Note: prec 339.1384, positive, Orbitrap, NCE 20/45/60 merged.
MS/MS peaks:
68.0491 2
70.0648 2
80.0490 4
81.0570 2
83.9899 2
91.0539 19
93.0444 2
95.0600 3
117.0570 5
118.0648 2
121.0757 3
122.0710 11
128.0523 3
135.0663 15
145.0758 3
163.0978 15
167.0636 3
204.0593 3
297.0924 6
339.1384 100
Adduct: [M+H]+
Formula: C17H18N6S
Smiles: CCCc1cc(-c2nn3c(Cc4ccccc4)nnc3s2)n(C)n1
Name: 3-benzyl-6-(1-methyl-3-propyl-1H-pyrazol-5-yl)[1,2,4]triazolo[3,4-b][1,3,4]thiadiazole
